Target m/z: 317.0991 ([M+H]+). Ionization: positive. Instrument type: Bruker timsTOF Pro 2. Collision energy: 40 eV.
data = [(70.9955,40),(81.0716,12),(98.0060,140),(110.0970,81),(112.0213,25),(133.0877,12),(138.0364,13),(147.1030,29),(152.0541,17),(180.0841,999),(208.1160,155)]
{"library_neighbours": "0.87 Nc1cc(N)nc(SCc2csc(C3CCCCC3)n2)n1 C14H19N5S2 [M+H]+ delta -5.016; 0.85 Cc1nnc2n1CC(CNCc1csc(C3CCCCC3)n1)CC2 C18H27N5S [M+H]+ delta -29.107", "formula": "C13H20N2O3S2", "precursor_ion": "C13H21N2O3S2+", "smiles": "CC(C(N)=O)S(=O)(=O)Cc1csc(C2CCCCC2)n1", "name": "2-[(2-cyclohexyl-1,3-thiazol-4-yl)methanesulfonyl]propanamide"}
